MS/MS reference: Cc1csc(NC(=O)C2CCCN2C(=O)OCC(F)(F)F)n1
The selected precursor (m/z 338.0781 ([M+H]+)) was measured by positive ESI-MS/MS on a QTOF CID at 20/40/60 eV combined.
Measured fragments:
strong (>30%): 196.058 338.079
medium (5-30%): 70.066 83.010 110.022 115.033 141.012 152.069 153.054 238.065 241.026
CCS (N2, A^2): 169.3
